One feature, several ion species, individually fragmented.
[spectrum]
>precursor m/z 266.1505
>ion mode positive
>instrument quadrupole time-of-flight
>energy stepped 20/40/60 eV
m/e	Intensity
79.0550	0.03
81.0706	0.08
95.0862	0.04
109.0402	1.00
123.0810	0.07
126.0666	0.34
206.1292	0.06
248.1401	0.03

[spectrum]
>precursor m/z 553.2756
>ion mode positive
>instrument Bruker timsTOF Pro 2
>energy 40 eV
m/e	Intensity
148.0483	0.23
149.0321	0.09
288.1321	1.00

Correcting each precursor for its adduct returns 265.1432 from 266.1505 as [M+H]+, 265.1432 from 553.2756 as [2M+Na]+.
formula	C13H19N3O3
fragments	from the [M+H]+ precursor, 206.1292 C11H16N3O+, 126.0666 C5H8N3O+, 123.0810 C8H11O+, 109.0402 C5H5N2O+, 81.0706 C6H9+
smiles	Cc1cc(C(=O)NC2(CC(=O)O)CCCCC2)n[nH]1
